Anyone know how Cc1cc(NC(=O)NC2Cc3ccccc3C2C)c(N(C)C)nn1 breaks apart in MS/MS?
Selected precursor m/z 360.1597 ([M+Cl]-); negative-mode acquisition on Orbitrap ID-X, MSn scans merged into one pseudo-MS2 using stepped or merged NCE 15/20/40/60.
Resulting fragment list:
strong (>30%): 324.1827 151.0989
medium (5-30%): 360.1601 136.0755
